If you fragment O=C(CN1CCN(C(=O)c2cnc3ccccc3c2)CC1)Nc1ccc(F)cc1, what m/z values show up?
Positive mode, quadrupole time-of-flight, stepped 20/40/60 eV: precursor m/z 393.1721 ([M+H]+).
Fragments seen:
over 30%: 393.1733; 156.0454; 128.0503; 158.0609; 254.1296 | 5 to 30%: 130.0660; 99.0926; 300.1153
CCS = 195.4
